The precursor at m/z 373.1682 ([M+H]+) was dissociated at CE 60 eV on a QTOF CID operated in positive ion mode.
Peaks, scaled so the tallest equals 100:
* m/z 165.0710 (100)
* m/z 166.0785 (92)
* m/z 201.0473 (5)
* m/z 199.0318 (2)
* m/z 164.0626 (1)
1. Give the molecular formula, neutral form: C21H25ClN2O2
2. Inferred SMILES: O=C(O)CCCN1CCN(C(c2ccccc2)c2ccccc2Cl)CC1
